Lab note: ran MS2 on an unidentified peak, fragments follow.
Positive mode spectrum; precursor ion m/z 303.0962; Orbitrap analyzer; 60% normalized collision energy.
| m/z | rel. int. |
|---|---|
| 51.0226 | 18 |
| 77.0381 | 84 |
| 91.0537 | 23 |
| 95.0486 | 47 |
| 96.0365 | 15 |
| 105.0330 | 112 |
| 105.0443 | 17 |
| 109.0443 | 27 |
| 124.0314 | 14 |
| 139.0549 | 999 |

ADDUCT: [M+H]+
FORMULA: C16H15FN2OS
SMILES: COc1ccc(CSc2nc3ccccc3n2C)cc1F
NAME: 2-[(3-fluoro-4-methoxybenzyl)sulfanyl]-1-methyl-1H-benzimidazole
